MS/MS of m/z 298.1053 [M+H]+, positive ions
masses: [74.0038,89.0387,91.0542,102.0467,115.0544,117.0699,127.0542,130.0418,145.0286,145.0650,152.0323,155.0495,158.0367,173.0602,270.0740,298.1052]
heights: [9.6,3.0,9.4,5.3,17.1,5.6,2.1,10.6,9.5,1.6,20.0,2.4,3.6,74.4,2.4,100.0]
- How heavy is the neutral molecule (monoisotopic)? 297.0977
- Write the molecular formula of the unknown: C15H14F3NO2
- Candidate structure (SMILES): CCc1ccc2occ(C(=O)N3CC(C(F)(F)F)C3)c2c1
- Instrument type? Bruker timsTOF Pro 2
- Energy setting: stepped 20/40/60 eV
- CCS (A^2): 163.7
